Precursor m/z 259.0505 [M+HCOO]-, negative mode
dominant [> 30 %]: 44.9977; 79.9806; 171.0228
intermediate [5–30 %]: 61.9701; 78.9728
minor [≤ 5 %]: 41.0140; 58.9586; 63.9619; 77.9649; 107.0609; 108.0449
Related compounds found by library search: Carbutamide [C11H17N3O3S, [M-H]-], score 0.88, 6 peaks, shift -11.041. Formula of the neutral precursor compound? C7H10N4O2S. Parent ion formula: C8H11N4O4S-. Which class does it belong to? Benzenoids > Benzene and substituted derivatives > Benzenesulfonamides. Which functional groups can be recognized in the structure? aniline nitrogen; sulfonamide; guanidine; benzene ring. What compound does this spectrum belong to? sulfaguanidine. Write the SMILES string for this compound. NC(N)=NS(=O)(=O)c1ccc(N)cc1. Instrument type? Orbitrap ID-X. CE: NCE 60.
